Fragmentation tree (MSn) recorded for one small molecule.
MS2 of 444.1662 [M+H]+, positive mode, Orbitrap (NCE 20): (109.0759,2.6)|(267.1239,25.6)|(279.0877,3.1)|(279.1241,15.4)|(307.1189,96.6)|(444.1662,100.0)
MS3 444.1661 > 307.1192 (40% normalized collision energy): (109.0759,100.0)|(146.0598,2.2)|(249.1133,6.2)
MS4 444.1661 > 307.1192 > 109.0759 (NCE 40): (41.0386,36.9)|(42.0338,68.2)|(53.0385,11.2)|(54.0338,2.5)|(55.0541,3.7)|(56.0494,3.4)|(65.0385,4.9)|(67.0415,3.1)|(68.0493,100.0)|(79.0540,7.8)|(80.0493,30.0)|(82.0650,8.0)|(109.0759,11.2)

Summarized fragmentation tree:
C24H22N5O4+ -(C7H7NO2)-> C17H15N4O2+
Which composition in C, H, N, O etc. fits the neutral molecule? C24H21N5O4. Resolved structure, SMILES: Cc1cc(C)n(-c2nc(-c3ccccc3)cc(=O)n2CC(=O)Nc2ccc3c(c2)OCO3)n1.
